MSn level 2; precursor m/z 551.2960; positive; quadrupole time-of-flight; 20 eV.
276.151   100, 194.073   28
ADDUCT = [2M+H]+
FORMULA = C15H18FN3O
FRAGMENTS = 276.151 C15H19FN3O+; 194.073 C9H9FN3O+
SMILES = CN(C(=O)c1ccc2[nH]cnc2c1F)C1(C)CCCC1
